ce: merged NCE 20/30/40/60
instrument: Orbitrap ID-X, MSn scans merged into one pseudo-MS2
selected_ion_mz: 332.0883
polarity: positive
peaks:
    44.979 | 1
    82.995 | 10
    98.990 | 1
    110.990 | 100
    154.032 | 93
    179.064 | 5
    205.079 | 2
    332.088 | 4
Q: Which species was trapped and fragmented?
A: [M+H]+
Q: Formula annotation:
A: C16H17N3OS2
Q: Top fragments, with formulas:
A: 154.032 C7H8NOS+; 110.990 C5H3OS+; 82.995 C4H3S+
Q: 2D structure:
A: Cc1nn(CCNC(=O)c2cccs2)c(C)c1-c1ccsc1
